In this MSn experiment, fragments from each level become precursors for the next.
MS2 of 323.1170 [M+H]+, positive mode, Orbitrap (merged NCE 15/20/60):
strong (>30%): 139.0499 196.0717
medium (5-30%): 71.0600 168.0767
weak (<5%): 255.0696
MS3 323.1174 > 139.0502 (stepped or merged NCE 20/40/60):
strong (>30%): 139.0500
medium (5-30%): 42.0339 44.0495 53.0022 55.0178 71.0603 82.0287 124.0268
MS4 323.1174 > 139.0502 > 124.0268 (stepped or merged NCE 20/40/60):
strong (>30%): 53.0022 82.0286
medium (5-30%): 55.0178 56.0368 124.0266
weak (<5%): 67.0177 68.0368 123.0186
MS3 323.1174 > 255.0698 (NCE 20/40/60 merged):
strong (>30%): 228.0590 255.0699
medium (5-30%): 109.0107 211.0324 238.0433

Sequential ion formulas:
C14H19N4O3S+ -(C8H12N2OS)-> C6H7N2O2+ -(CH3)-> C5H4N2O2+
C14H19N4O3S+ -(CH8O3)-> C13H11N4S+
What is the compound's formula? C14H18N4O3S
Give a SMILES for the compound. COc1nn(C)cc1C(=O)NCC(=O)NCCc1cccs1
